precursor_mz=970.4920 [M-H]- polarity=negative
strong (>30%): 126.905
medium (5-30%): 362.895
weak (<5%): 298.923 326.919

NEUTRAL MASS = 971.4992
FORMULA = C20H4Cl4I4O5
FRAGMENTS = 126.905 I-
SMILES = C1(=O)OC2(c3cc(I)c(O)c(I)c3Oc3c2cc(I)c(O)c3I)c2c(Cl)c(Cl)c(Cl)c(Cl)c21
NAME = Rose Bengal lactone
INSTRUMENT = Orbitrap ID-X
COLLISION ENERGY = 60% (normalized)
